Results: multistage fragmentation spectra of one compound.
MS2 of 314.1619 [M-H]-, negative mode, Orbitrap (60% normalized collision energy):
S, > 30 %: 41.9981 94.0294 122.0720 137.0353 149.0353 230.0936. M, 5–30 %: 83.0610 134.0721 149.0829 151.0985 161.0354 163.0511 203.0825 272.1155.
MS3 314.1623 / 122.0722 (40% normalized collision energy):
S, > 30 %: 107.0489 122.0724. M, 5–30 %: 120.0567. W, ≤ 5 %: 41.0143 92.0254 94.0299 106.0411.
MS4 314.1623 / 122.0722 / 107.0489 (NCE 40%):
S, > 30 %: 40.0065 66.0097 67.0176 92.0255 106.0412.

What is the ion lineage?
C16H20N5O2-, minus C10H12N2O2 gives C6H8N3-, minus CH3 gives C5H5N3-
FORMULA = C16H21N5O2
SMILES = CC(C)n1cnnc1C1CCN(C(=O)c2cncc(O)c2)CC1
